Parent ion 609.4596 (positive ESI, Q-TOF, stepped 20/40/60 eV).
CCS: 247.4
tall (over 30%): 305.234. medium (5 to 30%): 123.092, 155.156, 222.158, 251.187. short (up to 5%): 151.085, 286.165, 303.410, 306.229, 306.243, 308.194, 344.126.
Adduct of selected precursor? [2M+H]+. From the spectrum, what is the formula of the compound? C17H28N4O. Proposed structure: Cc1n[nH]c(C)c1C(C)C(=O)N1CCC(NC2CCC2)CC1.
